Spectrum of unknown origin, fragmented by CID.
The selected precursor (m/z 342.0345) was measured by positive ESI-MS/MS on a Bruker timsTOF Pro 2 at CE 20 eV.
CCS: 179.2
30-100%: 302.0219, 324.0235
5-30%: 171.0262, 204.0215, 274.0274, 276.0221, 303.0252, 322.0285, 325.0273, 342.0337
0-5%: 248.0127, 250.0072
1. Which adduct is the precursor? [M+H]+
2. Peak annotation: 324.0235 C15H9ClF2NO3+, 322.0285 C15H10ClFNO4+, 302.0219 C15H9ClNO4+, 171.0262 C8H5F2O2+
3. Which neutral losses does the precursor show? H2O (water) to 324.0235, FH (hydrogen fluoride) to 322.0285
4. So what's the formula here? C15H10ClF2NO4
5. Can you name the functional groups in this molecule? carboxylic acid; amide; benzene ring; aryl chloride
6. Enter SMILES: O=C(Nc1ccc(Cl)c(C(=O)O)c1)c1cccc(OC(F)F)c1
7. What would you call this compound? 2-chloro-5-[3-(difluoromethoxy)benzamido]benzoic acid
